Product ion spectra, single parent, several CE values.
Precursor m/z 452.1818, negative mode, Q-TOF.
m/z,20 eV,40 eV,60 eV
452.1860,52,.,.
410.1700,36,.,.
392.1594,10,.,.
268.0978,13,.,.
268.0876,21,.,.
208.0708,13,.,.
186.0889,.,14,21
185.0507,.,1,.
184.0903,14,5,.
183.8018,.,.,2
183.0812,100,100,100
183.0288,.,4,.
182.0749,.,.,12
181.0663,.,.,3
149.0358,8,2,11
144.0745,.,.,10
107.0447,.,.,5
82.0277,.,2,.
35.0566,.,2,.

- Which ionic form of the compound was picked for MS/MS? [M+CH3COO]-
- Determine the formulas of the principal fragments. 208.0708 C9H10N3O3-; 186.0889 C7H12N3O3-; 183.0812 C13H11O-; 149.0358 C7H5N2O2-
- Give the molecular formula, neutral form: C22H23N3O4
- Annotated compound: 2-(2-benzylphenoxy)-1-[(2R,4R)-4-hydroxy-2-(5-methyl-1,3,4-oxadiazol-2-yl)pyrrolidin-1-yl]ethan-1-one
- Structural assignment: Cc1nnc(C2CC(O)CN2C(=O)COc2ccccc2Cc2ccccc2)o1
